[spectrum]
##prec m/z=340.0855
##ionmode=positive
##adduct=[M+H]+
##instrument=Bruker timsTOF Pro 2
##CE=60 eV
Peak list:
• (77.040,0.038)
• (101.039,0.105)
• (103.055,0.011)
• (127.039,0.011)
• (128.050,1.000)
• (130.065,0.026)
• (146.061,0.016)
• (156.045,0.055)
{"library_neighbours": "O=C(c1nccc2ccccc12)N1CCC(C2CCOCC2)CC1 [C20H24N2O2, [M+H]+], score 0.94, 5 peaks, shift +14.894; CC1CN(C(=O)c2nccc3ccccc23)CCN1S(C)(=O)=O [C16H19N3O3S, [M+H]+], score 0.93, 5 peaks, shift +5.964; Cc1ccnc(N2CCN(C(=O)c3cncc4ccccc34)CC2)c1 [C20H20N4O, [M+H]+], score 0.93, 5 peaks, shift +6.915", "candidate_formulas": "C18H14ClN3O2 (+2.3 ppm), C24H9N3 (-4.2 ppm), C11H10F5N5O2 (+8.1 ppm), C11H21Cl2F2NO4 (-9.9 ppm); 92 CHNOPSFCl formulas within 10 ppm", "formula": "C18H14ClN3O2", "smiles": "CC(=O)Nc1cc(NC(=O)c2cncc3ccccc23)ccc1Cl", "name": "N-(4-chloro-3-acetamidophenyl)isoquinoline-4-carboxamide"}
